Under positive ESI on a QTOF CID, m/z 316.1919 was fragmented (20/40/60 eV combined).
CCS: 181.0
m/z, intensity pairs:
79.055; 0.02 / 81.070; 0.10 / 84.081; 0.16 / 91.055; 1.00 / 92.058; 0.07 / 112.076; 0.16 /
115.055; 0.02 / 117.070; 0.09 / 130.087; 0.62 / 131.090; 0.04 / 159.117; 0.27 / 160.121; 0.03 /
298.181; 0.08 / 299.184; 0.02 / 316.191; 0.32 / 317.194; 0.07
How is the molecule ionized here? [M+H]+
Predicted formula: C19H25NO3
Which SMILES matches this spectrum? O=C(O)C1CCCN(C(=O)C2CCC(c3ccccc3)CC2)C1
Can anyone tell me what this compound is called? 1-(4-phenylcyclohexanecarbonyl)piperidine-3-carboxylic acid
